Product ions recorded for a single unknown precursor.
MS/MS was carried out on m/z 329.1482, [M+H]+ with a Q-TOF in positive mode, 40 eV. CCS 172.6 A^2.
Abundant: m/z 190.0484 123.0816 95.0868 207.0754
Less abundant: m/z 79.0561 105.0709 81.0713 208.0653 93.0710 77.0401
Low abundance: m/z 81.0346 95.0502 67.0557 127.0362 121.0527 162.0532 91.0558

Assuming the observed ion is [M+H]+, M is 329.1482 - 1.0073 = 328.1409 Da.
Of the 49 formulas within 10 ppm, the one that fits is C16H19F3N2O2 (+3.2 ppm, RDBE 7).
Reading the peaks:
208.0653 C10H9FN2O2+, loss of C6H11F2
207.0754 C8H10F3N2O+, loss of C8H10O
190.0484 C8H7F3NO+, loss of C8H13NO
95.0868 C7H11+, loss of C9H9F3N2O2
81.0713 C6H9+, loss of C10H11F3N2O2
Fragment-to-structure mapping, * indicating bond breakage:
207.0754 *NCc1cccc(OCC(F)(F)F)n1
190.0484 *Cc1cccc(OCC(F)(F)F)n1
95.0868 *C1CC12CCCC2
81.0713 *CC1(*)CCCC1
In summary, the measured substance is O(CC(F)(F)F)c1cccc(CNC(=O)C2CC23CCCC3)n1, of composition C16H19F3N2O2.
